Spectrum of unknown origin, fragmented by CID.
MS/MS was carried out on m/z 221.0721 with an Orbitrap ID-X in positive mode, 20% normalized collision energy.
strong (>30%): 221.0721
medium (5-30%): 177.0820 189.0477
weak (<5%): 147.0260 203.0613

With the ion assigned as [M+H]+, the free molecule has mass 221.0721 - 1.0073 = 220.0648.
Elemental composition C11H9FN2O2 (+0.1 ppm, RDBE 8), picked from 6 formulas within 5 ppm.
Explained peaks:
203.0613 C11H8FN2O+, loss of water (H2O)
177.0820 C10H10FN2+, loss of carbon dioxide (CO2)
Compound: 1-(3-fluorophenyl)-3-methyl-1H-pyrazole-4-carboxylic acid. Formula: C11H9FN2O2. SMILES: Cc1nn(-c2cccc(F)c2)cc1C(=O)O.
